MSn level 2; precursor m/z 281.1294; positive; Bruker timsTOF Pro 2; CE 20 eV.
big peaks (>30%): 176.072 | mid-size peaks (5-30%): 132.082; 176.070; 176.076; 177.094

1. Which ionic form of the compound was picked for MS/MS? [M+H]+
2. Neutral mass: 280.1223
3. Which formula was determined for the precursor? C14H18FN2O3+
4. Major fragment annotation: 176.076 C10H9FN2+; 176.070 C10H10NO2+
5. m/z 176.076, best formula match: C10H9FN2+
6. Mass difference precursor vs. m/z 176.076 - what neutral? C4H9O3
7. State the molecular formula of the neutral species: C14H17FN2O3
8. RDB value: 7
9. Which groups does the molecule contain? amide; carbamate; benzene ring
10. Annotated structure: N1(c2ccc(CNC(=O)C(C)(C)F)cc2)CCOC1=O
11. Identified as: 2-fluoro-2-methyl-N-{[4-(2-oxo-1,3-oxazolidin-3-yl)phenyl]methyl}propanamide
